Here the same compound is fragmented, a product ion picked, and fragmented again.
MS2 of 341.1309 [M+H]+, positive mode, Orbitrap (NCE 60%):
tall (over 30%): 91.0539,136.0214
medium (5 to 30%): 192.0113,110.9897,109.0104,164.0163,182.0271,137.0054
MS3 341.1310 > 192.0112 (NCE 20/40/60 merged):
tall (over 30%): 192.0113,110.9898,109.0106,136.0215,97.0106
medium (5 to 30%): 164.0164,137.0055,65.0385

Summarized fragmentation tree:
C19H21N2O2S+ -(C10H15N)-> C9H6NO2S+
What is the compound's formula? C19H20N2O2S. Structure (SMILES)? c1ccccc1CCC(C)NC(=O)Cc1cc(-c2cccs2)on1.
